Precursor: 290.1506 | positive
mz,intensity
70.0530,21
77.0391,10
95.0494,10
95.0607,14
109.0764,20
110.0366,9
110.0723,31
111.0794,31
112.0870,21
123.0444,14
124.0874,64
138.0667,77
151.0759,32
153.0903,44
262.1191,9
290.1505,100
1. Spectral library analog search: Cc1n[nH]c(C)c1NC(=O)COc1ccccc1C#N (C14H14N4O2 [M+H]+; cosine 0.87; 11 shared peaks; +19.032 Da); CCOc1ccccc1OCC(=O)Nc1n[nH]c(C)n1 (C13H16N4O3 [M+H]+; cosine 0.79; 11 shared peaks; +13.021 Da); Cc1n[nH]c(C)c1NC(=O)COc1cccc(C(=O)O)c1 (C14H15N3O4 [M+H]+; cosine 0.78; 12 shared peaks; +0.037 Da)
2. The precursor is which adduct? [M+H]+
3. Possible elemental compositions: C15H19N3O3 (+2.4 ppm), C9H20N7O2P (+5.9 ppm), C13H16FN7 (-6.2 ppm), C15H19F4N (-7.1 ppm); 19 CHNOPSFCl formulas within 10 ppm
4. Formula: C15H19N3O3
5. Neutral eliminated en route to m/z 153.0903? C6H7N3O
6. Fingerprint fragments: 77.0391 = phenyl
7. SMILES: CCOc1ccccc1OCC(=O)Nc1c(C)n[nH]c1C
8. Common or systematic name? N-(3,5-dimethyl-1H-pyrazol-4-yl)-2-(2-ethoxyphenoxy)acetamide
9. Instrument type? Bruker timsTOF Pro 2
10. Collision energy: 20/40/60 eV combined
11. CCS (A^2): 171.3
